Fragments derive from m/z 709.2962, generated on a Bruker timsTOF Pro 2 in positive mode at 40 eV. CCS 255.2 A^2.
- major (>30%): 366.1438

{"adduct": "[2M+Na]+", "formula": "C18H21N3O4", "precursor_ion": "C36H42N6NaO8+"}
